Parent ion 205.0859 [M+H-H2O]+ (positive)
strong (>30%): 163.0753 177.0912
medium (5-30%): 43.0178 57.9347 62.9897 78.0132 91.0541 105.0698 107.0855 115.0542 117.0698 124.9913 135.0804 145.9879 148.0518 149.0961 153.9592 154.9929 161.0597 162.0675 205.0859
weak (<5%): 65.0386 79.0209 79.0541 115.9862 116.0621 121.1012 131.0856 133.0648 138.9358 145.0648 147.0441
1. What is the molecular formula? C12H14O4
2. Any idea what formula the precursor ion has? C12H13O3+
3. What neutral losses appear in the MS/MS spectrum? CO (carbon monoxide) to 177.0912
4. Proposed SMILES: CC1(O)C(=O)C(C)=C2C=C(C)OC=C2C1O
5. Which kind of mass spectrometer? Orbitrap ID-X, MSn scans merged into one pseudo-MS2
6. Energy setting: NCE 20/30/40/60 merged
